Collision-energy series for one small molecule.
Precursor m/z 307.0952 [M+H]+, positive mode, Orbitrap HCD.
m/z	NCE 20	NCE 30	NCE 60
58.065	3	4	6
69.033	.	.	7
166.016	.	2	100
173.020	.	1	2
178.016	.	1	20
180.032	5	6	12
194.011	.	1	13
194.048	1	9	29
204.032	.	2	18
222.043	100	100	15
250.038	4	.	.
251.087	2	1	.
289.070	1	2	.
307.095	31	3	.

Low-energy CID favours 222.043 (C10H9ClN3O+), whereas high-energy CID favours 166.016 (C7H5ClN3+).
What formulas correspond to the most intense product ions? 222.043 C10H9ClN3O+, 204.032 C10H7ClN3+, 194.048 C9H9ClN3+, 194.011 C8H5ClN3O+, 180.032 C8H7ClN3+, 178.016 C8H5ClN3+, 166.016 C7H5ClN3+
Based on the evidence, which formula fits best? C14H15ClN4O2
Report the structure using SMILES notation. N#Cc1cnc(N2CCOC(C(=O)NC3CC3)C2)c(Cl)c1
